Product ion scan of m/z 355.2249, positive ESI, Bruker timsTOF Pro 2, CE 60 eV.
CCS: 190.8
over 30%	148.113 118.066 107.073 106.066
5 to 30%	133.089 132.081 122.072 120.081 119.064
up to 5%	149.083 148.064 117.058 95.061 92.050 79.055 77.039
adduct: [M+H]+
neutral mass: 354.2168
formula: C19H26N6O
rdbe: 10
smiles: C1CN(c2ncccn2)CCN1C(=O)NC(c1ncccc1C)C(C)C
name: N-[2-methyl-1-(3-methylpyridin-2-yl)propyl]-4-(pyrimidin-2-yl)piperazine-1-carboxamide
